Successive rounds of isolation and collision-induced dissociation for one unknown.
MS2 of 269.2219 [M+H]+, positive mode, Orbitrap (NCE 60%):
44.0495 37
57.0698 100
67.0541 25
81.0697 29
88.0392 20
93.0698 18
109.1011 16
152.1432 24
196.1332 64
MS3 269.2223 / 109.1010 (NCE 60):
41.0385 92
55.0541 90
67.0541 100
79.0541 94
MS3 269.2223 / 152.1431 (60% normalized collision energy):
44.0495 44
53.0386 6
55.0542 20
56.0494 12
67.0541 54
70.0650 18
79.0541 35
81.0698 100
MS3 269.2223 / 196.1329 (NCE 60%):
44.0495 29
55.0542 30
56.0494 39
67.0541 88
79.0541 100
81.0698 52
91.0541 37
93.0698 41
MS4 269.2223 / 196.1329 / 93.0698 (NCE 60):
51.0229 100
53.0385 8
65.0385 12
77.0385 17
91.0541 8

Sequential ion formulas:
C15H29N2O2+, minus C7H16N2O2 gives C8H13+
C15H29N2O2+, minus C5H11NO2 gives C10H18N+
C15H29N2O2+, minus C4H11N gives C11H18NO2+, minus C4H9NO2 gives C7H9+
Question: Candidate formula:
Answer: C15H28N2O2
Question: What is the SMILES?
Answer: CC(C)(C)OC(=O)N1CCC2(CCC(N)CC2)CC1
